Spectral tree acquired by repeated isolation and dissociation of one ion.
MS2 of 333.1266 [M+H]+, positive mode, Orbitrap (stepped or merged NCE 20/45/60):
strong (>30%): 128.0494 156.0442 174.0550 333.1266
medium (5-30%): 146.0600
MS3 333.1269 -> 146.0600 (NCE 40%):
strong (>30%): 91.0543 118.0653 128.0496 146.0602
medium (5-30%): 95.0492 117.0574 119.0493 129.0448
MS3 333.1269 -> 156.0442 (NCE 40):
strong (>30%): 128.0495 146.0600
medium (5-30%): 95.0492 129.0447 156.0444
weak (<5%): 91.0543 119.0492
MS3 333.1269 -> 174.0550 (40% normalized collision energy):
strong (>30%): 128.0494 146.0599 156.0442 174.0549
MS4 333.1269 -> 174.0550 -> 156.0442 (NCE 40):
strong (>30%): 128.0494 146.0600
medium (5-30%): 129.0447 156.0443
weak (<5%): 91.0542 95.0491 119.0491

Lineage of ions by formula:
C17H21N2O3S+ -(C7H15NO2S)-> C10H6NO+
Formula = C17H20N2O3S
Smiles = CS(=O)(=O)C1CCCN(C(=O)c2cccc3cccnc23)CC1
